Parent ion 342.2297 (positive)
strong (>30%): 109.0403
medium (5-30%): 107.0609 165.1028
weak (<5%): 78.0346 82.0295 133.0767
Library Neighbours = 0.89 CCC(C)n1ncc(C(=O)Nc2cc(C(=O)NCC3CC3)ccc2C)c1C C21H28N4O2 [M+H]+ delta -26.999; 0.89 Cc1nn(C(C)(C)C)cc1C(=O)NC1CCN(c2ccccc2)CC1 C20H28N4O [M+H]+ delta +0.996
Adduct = [M+H]+
Formula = C19H27N5O
Fragments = 165.1028 C9H13N2O+; 109.0403 C5H5N2O+; 107.0609 C6H7N2+
Groups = amide, pyridine, piperidine, pyrazole
Smiles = c1cccc(N2CCC(NC(=O)c3cn(CCCC)nc3C)CC2)n1
Instrument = Bruker timsTOF Pro 2
Collision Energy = 60 eV
Ccs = 191.9
